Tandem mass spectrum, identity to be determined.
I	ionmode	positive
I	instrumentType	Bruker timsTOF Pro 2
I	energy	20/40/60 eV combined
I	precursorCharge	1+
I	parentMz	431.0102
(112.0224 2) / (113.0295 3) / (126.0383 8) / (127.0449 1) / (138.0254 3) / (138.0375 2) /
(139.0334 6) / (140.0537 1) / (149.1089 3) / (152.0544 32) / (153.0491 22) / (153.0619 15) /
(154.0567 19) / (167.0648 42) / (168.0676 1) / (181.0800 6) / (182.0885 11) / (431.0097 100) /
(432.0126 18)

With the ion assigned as [M+H]+, the free molecule has mass 431.0102 - 1.0073 = 430.0029.
The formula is C16H19BrN2O3S2 (+2.0 ppm, RDBE 8).
Assign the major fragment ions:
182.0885 C9H14N2S+, loss of C7H6BrO3S
181.0800 C9H13N2S+, loss of C7H7BrO3S
167.0648 C8H11N2S+, loss of C8H9BrO3S
154.0567 C7H10N2S+, loss of C9H10BrO3S
153.0619 C8H11NS+, loss of C8H9BrNO3S
153.0491 C7H9N2S+, loss of C9H11BrO3S
152.0544 C8H10NS+, loss of C8H10BrNO3S
139.0334 C6H7N2S+, loss of C10H13BrO3S
126.0383 C6H8NS+, loss of C10H12BrNO3S
Putative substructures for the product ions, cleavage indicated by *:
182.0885 *N(C)C1CCCc2nc(C)sc21
181.0800 *N(C)C1CCCc2nc(C)sc21
153.0619 *C1CCCc2nc(C)sc21
152.0544 *C1CCCc2nc(C)sc21
Final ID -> COc1cc(S(=O)(=O)N(C)C2CCCc3nc(C)sc32)ccc1Br | C16H19BrN2O3S2
